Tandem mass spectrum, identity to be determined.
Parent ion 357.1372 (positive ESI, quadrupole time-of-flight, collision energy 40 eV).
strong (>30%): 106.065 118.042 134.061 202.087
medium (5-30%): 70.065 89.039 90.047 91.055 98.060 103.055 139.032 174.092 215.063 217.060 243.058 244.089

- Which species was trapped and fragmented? [M+H]+
- So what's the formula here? C20H21ClN2O2
- Proposed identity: N-[2-(3-chlorophenyl)ethyl]-4-[(2-oxopyrrolidin-1-yl)methyl]benzamide
- Give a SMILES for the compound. O=C(NCCc1cccc(Cl)c1)c1ccc(CN2CCCC2=O)cc1
